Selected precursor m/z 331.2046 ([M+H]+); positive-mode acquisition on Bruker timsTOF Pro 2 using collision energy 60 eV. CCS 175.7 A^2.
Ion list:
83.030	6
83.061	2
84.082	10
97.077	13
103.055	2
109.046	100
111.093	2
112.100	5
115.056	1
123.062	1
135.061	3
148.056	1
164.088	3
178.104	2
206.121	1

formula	C17H23FN6
smiles	CC(c1nnnn1C1CC1)N1CCN(Cc2cccc(F)c2)CC1
name	1-[1-(1-cyclopropyl-1H-1,2,3,4-tetrazol-5-yl)ethyl]-4-[(3-fluorophenyl)methyl]piperazine
